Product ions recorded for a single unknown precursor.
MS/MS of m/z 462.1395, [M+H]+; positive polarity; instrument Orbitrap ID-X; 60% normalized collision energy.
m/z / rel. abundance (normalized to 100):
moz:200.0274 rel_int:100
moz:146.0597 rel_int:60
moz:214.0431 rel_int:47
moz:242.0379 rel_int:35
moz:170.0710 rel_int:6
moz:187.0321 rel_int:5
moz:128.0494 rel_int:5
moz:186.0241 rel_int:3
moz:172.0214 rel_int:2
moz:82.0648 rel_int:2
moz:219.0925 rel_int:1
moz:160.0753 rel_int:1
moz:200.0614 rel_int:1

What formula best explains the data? C24H20FN5O2S
Suggested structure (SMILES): O=C(CSc1nnc2ccc3ccccc3n12)N1CCC(c2noc3ccc(F)cc23)CC1
